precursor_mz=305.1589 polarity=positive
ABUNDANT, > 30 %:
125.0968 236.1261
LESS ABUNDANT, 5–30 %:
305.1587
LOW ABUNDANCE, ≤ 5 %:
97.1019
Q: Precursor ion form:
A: [M+H]+
Q: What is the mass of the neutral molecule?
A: 304.1511
Q: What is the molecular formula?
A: C13H19F3N4O
Q: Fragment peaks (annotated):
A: 236.1261 C11H17F3NO+, 125.0968 C8H13O+
Q: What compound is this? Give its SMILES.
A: CC1(C)C(C(=O)NCC(n2cncn2)C(F)(F)F)C1(C)C
Q: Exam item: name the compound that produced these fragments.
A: 2,2,3,3-tetramethyl-N-[3,3,3-trifluoro-2-(1H-1,2,4-triazol-1-yl)propyl]cyclopropane-1-carboxamide
Q: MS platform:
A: Bruker timsTOF Pro 2
Q: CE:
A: 20 eV
Q: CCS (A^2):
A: 169.4
